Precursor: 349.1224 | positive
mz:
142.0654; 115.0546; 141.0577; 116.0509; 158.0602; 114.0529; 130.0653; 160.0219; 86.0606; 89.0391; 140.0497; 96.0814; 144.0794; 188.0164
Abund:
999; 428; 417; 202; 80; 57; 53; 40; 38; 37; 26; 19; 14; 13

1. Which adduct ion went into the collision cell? [M+H]+
2. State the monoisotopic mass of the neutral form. 348.1144
3. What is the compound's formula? C17H20N2O4S
4. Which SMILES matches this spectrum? CCC1C(C(=O)O)CCN1S(=O)(=O)c1c(C)ccc2cccnc12
5. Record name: 2-ethyl-1-[(7-methylquinolin-8-yl)sulfonyl]pyrrolidine-3-carboxylic acid
6. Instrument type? Bruker timsTOF Pro 2
7. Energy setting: 60 eV
8. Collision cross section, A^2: 172.6
